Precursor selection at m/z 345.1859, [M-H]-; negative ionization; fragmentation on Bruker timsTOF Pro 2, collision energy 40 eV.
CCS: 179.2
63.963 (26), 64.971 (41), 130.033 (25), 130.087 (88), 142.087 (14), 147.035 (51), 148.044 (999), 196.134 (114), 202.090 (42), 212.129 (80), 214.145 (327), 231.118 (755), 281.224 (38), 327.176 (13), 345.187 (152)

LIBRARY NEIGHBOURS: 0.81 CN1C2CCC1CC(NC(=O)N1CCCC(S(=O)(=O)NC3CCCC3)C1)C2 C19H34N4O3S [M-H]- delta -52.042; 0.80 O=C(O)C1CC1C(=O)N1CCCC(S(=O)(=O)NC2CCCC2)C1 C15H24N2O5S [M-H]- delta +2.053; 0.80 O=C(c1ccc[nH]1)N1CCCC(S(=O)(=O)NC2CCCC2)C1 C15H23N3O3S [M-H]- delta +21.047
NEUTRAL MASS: 346.1926
FORMULA: C16H30N2O4S
PRECURSOR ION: C16H29N2O4S-
NAME: 4-[3-(cyclopentylsulfamoyl)piperidin-1-yl]-2,2-dimethylbutanoic acid
SMILES: CC(C)(CCN1CCCC(S(=O)(=O)NC2CCCC2)C1)C(=O)O
